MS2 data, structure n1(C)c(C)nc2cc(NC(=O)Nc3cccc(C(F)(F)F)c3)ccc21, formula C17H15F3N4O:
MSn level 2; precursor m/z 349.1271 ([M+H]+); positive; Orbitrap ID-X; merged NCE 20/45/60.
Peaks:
349.1265=67 | 188.0817=100 | 173.0582=6 | 162.1024=6 |
147.0786=2 | 147.0549=3
